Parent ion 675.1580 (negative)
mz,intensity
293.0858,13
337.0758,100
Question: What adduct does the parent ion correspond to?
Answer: [2M-H]-
Question: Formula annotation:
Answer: C14H12F2N4O4
Question: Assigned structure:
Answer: O=C(O)C1Cn2cnnc2CN1C(=O)c1cccc(OC(F)F)c1
Question: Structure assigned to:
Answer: 7-[3-(difluoromethoxy)benzoyl]-5H,6H,7H,8H-[1,2,4]triazolo[4,3-a]pyrazine-6-carboxylic acid
Question: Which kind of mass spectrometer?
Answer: Bruker timsTOF Pro 2
Question: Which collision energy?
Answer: 20 eV
Question: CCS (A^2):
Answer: 237.3
